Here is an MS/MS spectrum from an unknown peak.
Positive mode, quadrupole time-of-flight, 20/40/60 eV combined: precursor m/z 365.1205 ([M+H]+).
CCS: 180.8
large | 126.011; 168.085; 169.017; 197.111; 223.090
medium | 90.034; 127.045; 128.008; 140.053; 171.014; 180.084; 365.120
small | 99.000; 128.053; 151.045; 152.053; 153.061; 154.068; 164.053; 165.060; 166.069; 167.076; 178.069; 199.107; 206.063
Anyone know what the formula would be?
C17H21ClN4OS
Any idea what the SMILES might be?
CCc1csc(C2CCCN(C(=O)NCc3ccc(Cl)cn3)C2)n1
